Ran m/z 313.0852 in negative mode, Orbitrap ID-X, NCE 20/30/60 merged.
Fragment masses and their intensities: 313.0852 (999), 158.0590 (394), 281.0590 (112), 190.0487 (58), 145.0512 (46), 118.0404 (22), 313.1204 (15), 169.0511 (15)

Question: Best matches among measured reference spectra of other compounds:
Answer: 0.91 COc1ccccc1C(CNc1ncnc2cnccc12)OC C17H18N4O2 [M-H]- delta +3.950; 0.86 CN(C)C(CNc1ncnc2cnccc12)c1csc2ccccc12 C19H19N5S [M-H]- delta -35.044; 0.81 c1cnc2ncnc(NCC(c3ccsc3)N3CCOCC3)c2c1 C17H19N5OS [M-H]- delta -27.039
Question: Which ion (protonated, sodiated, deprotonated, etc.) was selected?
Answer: [M-H]-
Question: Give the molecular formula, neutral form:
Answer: C16H15ClN4O
Question: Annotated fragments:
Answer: 281.0590 C15H10ClN4-; 158.0590 C8H6N4-; 145.0512 C7H5N4-
Question: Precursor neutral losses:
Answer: CH4O (methanol) to 281.0590
Question: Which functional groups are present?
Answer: methoxy, benzene ring, pyridine, pyrimidine, aryl chloride
Question: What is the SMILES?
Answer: COC(CNc1ncnc2ncccc12)c1ccccc1Cl
